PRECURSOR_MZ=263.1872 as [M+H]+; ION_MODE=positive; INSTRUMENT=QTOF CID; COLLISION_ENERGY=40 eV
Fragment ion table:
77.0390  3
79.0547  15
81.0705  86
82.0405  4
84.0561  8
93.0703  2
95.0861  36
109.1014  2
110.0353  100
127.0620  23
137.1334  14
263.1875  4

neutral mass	262.1794
precursor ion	C14H23N4O+
fragments	137.1334 C10H17+; 127.0620 C4H7N4O+; 110.0353 C4H4N3O+; 95.0861 C7H11+; 84.0561 C3H6N3+; 82.0405 C3H4N3+; 81.0705 C6H9+; 79.0547 C6H7+
formula	C14H22N4O
smiles	CC1(C)C2CCC1(C)C(NC(=O)Nc1cn[nH]c1)C2
